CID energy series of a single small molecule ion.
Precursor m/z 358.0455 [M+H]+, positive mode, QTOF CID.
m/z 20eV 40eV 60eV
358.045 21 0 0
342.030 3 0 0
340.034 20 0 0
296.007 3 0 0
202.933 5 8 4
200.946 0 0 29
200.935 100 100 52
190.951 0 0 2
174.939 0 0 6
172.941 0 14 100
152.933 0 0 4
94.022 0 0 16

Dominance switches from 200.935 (C7H3BrFO+) to 172.941 (C6H3BrF+) across the collision energy range.
What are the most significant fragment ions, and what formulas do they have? 340.034 C15H16BrFNO2+, 200.935 C7H3BrFO+, 172.941 C6H3BrF+, 94.022 C6H3F+
Formula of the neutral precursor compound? C15H17BrFNO3
What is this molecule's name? 3-[1-(4-bromo-3-fluorobenzoyl)piperidin-3-yl]propanoic acid
Structure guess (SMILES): O=C(O)CCC1CCCN(C(=O)c2ccc(Br)c(F)c2)C1
